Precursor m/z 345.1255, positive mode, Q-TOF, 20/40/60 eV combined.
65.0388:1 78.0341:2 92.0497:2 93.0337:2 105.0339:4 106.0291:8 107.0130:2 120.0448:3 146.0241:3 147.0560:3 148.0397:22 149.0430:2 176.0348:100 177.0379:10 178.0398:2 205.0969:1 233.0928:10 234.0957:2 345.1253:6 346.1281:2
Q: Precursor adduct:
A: [M+H]+
Q: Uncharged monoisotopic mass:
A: 344.1172
Q: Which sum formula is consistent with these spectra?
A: C18H17FN2O4
Q: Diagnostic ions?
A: 105.0339 = benzoyl
Q: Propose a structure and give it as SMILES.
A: CC(COc1cccc(F)c1)NC(=O)c1cccc2c1OCC(=O)N2
